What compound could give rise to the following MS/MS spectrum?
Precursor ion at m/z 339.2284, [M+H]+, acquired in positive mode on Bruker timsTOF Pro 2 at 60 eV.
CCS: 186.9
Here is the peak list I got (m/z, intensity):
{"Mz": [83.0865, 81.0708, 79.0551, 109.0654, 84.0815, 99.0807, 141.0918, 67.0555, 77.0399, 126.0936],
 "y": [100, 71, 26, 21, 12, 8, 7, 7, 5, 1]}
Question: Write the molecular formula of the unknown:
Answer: C18H30N2O4
Question: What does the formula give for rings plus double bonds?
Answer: 5
Question: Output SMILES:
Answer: COC(=O)CC1(NC(=O)C(C)NC(=O)C2CCCCC2)CCCC1
